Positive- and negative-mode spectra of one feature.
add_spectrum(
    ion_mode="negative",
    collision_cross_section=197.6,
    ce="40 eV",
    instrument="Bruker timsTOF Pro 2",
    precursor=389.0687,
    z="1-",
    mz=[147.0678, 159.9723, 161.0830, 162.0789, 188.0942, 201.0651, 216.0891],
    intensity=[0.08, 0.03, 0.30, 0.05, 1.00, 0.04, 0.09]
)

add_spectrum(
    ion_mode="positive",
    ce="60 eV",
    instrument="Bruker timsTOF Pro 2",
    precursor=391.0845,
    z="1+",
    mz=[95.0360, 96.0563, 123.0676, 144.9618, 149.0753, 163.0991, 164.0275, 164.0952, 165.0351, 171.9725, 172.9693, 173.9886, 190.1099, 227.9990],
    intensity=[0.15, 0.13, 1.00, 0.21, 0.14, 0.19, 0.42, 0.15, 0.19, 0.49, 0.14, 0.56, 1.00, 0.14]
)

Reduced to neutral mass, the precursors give 390.0760 from 389.0687 as [M-H]-, 390.0772 from 391.0845 as [M+H]+.
Question: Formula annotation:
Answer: C17H16Cl2N6O
Question: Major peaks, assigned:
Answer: from the [M+H]+ precursor, 227.9990 C10H8Cl2NO+; 173.9886 C7H6Cl2N+; 171.9725 C7H4Cl2N+; 164.0275 C9H7ClN+; 144.9618 C6H3Cl2+
Question: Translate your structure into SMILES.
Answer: c1(Cl)ccc(N2CCC(Nc3cc(CC)nc4ncnn34)C2=O)cc1Cl
